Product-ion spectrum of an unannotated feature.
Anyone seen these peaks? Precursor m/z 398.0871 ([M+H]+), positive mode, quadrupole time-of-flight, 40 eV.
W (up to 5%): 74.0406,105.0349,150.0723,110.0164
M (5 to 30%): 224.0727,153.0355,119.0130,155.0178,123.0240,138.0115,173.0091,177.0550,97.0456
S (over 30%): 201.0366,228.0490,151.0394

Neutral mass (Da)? 397.0796. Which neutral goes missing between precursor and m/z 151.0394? C10H11F2NO2S. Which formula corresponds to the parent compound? C18H17F2NO5S. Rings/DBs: 10. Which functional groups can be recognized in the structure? amide, methoxy, benzene ring. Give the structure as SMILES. O(c1c(OC)cccc1C(=O)N1CCS(=O)(=O)c2ccccc2C1)C(F)F.
